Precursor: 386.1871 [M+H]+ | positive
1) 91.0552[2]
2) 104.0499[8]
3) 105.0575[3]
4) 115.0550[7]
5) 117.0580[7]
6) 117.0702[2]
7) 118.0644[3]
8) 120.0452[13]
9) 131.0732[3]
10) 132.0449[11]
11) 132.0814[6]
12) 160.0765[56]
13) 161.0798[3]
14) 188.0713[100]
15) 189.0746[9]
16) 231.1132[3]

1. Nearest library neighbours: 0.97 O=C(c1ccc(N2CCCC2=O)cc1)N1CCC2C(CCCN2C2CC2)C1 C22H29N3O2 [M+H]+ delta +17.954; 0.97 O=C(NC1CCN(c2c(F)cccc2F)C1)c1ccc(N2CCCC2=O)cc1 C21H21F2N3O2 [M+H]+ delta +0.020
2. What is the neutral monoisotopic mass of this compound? 385.1790
3. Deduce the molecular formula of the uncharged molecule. C24H23N3O2
4. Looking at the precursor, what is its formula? C24H24N3O2+
5. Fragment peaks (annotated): 188.0713 C11H10NO2+; 160.0765 C10H10NO+; 120.0452 C7H6NO+
6. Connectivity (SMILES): O=C1CCCN1c1ccc(C(=O)N2CCn3cccc3C2c2ccccc2)cc1
7. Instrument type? Bruker timsTOF Pro 2
8. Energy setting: 60 eV
9. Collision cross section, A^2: 199.6
